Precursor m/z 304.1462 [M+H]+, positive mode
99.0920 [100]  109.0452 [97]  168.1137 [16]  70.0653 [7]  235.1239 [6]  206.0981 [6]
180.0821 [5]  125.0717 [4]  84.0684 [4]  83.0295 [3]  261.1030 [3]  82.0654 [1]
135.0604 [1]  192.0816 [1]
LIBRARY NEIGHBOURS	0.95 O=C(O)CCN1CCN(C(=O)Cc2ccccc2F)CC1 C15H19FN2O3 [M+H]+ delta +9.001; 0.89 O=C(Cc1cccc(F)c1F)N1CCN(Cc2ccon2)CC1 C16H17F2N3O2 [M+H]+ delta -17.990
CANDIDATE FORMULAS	C16H18FN3O2 (+2.0 ppm), C12H24ClF2NO3 (-7.8 ppm), C11H21N5O3S (+8.0 ppm); 28 CHNOPSFCl formulas within 10 ppm
FORMULA	C16H18FN3O2
DIAGNOSTIC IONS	109.0452 = fluorobenzyl
SMILES	c1(CC(=O)N2CCN(Cc3ccon3)CC2)ccccc1F
NAME	2-(2-fluorophenyl)-1-{4-[(1,2-oxazol-3-yl)methyl]piperazin-1-yl}ethan-1-one
INSTRUMENT	Bruker timsTOF Pro 2
COLLISION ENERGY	40 eV
CCS	169.6
